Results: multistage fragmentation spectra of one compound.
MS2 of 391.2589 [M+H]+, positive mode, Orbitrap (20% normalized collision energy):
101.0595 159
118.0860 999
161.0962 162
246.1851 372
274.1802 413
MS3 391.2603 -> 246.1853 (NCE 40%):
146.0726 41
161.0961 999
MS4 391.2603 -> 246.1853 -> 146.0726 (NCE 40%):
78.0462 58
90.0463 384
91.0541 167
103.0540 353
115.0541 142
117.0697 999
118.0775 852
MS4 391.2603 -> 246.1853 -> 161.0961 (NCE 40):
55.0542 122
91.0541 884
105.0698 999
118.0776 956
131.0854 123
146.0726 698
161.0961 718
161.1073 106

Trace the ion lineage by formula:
C22H35N2O4+ -(C6H11NO3)-> C16H24NO+ -(C6H14N)-> C10H10O+
C22H35N2O4+ -(C6H11NO3)-> C16H24NO+ -(C5H11N)-> C11H13O+
Determine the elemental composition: C22H34N2O4. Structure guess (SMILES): COC(=O)CCCNC(=O)C(CC(C)C)NC(=O)c1ccc(C(C)(C)C)cc1.
